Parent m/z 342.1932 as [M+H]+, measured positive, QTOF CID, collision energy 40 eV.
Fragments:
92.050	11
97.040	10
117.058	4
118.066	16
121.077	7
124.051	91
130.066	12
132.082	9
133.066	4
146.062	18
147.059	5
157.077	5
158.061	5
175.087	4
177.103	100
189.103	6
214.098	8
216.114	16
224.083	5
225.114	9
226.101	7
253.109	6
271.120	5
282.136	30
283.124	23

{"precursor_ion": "C18H24N5O2+", "formula": "C18H23N5O2", "groups": "lactam, aniline nitrogen, pyridine", "smiles": "CC(C)Oc1nccnc1NCC1CC(=O)N(C)C1c1cccnc1"}
